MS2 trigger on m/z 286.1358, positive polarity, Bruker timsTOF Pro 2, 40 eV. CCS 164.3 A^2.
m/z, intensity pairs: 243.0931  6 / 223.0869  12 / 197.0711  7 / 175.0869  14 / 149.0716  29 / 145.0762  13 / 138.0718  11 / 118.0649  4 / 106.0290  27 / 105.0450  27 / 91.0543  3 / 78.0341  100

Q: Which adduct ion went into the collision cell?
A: [M+H]+
Q: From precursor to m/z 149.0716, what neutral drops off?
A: C8H8FN
Q: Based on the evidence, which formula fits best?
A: C16H16FN3O
Q: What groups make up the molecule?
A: amide, aniline nitrogen, benzene ring, pyridine, piperazine, aryl fluoride
Q: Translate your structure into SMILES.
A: c1ccc(N2CCN(C(=O)c3ccccn3)CC2)c(F)c1
